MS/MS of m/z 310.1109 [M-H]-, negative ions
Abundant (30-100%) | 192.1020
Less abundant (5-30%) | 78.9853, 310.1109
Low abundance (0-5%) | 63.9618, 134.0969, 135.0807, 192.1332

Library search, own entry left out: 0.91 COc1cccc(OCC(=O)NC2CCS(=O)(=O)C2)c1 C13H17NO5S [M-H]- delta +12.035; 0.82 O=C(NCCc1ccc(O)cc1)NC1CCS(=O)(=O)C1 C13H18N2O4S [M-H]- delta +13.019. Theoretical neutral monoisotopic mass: 311.1191. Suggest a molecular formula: C15H21NO4S. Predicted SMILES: CC(C)c1ccc(OCC(=O)NC2CCS(=O)(=O)C2)cc1. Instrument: Orbitrap ID-X. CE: 20% (normalized).
